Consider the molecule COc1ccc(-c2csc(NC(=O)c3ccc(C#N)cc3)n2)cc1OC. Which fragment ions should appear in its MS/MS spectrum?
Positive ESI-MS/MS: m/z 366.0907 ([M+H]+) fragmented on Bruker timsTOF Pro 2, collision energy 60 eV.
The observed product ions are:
<ms2>
  <pt mz="75.0232" intensity="6" annotation="C6H3+"/>
  <pt mz="76.0183" intensity="3"/>
  <pt mz="102.0342" intensity="100" annotation="C7H4N+"/>
  <pt mz="130.0290" intensity="37" annotation="C8H4NO+"/>
  <pt mz="130.0406" intensity="13"/>
  <pt mz="174.0009" intensity="3" annotation="C9H4NOS+"/>
</ms2>
Collision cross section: 195.8
